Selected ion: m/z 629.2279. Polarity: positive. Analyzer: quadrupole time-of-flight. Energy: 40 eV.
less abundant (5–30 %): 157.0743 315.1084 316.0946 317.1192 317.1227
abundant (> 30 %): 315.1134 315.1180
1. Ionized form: [2M+H]+
2. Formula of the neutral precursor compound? C17H18N2O2S
3. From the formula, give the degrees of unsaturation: 10
